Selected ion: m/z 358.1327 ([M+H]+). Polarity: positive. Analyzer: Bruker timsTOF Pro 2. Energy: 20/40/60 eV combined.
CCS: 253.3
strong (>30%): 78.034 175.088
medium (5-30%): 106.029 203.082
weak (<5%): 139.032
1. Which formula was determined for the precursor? C19H21ClN3O2+
2. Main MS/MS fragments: 203.082 C11H11N2O2+; 106.029 C6H4NO+; 78.034 C5H4N+
3. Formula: C19H20ClN3O2
4. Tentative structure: Cc1ccc(Cl)cc1CNC(=O)C1CCCN1C(=O)c1ccccn1
